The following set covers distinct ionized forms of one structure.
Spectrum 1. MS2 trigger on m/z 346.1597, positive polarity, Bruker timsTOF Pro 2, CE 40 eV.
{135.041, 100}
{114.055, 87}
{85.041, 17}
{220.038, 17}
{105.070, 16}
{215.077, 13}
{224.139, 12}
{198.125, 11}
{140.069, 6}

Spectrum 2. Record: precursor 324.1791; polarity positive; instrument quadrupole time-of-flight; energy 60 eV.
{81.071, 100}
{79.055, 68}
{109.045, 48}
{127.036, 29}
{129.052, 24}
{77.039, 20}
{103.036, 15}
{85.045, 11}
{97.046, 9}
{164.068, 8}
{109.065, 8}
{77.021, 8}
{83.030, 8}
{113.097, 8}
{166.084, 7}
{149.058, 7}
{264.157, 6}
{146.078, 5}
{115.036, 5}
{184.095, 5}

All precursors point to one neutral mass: 323.1705 from 346.1597 as [M+Na]+, 323.1718 from 324.1791 as [M+H]+.
{"formula": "C15H24F3NO3", "fragments": "from the [M+H]+ precursor, 164.068 C7H9F3N+; 129.052 C4H8F3O+; 109.065 C7H9O+; 103.036 C5H5F2+; 81.071 C6H9+", "smiles": "O(C)C1(C(=O)N2CCCC(O)(C(F)(F)F)CC2)CCCCC1"}
